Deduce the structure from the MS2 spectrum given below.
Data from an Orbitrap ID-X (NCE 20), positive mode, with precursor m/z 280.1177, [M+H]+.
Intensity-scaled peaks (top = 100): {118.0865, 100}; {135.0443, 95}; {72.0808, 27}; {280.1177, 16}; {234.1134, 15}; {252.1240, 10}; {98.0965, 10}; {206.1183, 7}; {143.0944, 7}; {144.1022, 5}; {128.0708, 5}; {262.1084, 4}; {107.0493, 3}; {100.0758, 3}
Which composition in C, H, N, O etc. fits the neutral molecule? C14H17NO5
Annotated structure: CCCN(CC(=O)O)C(=O)C1COc2ccccc2O1
